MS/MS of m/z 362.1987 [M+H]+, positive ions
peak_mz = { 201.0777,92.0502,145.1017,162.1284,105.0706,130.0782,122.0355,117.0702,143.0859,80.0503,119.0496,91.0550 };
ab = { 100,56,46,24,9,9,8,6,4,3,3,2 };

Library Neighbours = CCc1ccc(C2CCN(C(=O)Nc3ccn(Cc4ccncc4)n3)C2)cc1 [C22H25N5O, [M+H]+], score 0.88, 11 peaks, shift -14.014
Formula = C21H23N5O
Smiles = Cc1cccc(C2CCN(C(=O)Nc3ccn(Cc4ccncc4)n3)C2)c1
Instrument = Bruker timsTOF Pro 2
Collision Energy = 40 eV
Ccs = 200.0
